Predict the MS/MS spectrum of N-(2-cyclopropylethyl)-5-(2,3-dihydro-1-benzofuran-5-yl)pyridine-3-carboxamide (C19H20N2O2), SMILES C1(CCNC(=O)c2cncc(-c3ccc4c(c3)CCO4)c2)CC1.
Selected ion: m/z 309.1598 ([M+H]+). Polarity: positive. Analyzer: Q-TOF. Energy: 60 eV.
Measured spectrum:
strong (>30%): 196.076 197.083
medium (5-30%): 198.091 154.066 168.081 141.064 183.068 169.055
Ion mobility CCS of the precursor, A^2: 185.4
